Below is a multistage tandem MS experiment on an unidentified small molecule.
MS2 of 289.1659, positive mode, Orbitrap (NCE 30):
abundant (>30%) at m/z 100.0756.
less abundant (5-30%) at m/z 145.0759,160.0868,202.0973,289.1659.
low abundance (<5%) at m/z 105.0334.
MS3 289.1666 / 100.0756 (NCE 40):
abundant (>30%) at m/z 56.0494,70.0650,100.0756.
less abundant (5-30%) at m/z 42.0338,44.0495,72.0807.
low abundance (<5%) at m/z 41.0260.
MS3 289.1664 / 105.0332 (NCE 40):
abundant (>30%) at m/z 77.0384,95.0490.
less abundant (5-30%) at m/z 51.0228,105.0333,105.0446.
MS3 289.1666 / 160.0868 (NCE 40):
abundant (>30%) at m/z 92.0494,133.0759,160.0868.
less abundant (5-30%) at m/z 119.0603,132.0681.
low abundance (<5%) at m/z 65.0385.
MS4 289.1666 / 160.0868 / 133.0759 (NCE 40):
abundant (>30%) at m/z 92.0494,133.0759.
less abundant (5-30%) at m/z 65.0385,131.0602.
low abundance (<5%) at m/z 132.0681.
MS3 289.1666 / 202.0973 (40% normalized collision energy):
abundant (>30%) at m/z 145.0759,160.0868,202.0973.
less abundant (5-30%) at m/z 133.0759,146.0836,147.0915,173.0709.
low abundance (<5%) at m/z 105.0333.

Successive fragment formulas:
C15H21N4O2+, minus C10H11N3O gives C5H10NO+
C15H21N4O2+, minus C6H11NO2 gives C9H10N3+, minus CHN gives C8H9N2+
C15H21N4O2+, minus C4H9NO gives C11H12N3O+
1. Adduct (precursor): [M+H]+
2. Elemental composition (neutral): C15H20N4O2
3. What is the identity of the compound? N-[(1-methylbenzimidazol-2-yl)methyl]-2-morpholin-4-ylacetamide
4. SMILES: Cn1c(CNC(=O)CN2CCOCC2)nc2ccccc21
